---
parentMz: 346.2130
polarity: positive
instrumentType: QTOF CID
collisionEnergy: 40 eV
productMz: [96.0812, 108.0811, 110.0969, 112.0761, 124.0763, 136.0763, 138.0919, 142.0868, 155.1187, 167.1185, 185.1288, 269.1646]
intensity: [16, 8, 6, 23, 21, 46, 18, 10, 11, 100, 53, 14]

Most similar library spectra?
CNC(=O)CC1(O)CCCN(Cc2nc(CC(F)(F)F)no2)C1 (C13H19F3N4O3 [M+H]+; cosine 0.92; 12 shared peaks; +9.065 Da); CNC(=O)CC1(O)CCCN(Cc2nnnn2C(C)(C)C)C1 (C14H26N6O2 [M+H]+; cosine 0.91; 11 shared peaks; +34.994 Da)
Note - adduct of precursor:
[M+H]+
Formula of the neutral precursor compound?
C19H27N3O3
What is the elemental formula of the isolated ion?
C19H28N3O3+
What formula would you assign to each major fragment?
185.1288 C9H17N2O2+, 167.1185 C9H15N2O+, 136.0763 C8H10NO+, 124.0763 C7H10NO+, 112.0761 C6H10NO+
Loss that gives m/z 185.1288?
C10H11NO
Top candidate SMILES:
CNC(=O)CC1(O)CCCN(CC(=O)N2CCCc3ccccc32)C1
